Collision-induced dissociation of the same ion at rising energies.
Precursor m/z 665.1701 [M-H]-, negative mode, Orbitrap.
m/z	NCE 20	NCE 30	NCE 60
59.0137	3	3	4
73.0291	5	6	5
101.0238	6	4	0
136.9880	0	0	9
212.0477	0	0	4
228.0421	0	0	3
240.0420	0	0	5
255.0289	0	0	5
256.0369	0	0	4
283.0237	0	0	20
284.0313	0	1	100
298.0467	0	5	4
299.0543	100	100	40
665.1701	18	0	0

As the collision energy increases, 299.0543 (C16H11O6-) gives way to 284.0313 (C15H8O6-) as the dominant ion.
FRAGMENTS	299.0543 C16H11O6-, 284.0313 C15H8O6-, 283.0237 C15H7O6-
FORMULA	C30H34O17
NP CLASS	Shikimates and Phenylpropanoids > Flavonoids
SMILES	COc1ccc(-c2cc(=O)c3c(O)cc(OC4OC(CO)C(O)C(O)C4OC4OC(COC(C)=O)C(O)C(O)C4O)c(O)c3o2)cc1
NAME	7-[2-O-(6-O-Acetyl-beta-D-allopyranosyl)-beta-D-glucopyranosyloxy]-5,8-dihydroxy-4'-methoxyflavone
